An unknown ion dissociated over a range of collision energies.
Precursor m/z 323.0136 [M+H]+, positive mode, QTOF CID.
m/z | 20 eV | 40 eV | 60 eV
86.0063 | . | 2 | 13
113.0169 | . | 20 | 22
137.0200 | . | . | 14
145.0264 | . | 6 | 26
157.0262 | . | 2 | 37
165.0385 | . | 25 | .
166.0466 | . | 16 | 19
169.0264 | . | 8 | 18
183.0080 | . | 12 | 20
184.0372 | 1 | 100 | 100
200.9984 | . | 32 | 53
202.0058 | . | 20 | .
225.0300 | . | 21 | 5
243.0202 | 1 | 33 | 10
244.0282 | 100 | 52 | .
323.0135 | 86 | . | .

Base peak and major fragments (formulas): 244.0282 C10H7F3N2S+, 243.0202 C10H6F3N2S+, 113.0169 C4H5N2S+, 86.0063 C3H4NS+
Neutral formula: C11H9F3N2O2S2
Propose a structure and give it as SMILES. CS(=O)(=O)Nc1ncc(Cc2ccc(F)c(F)c2F)s1
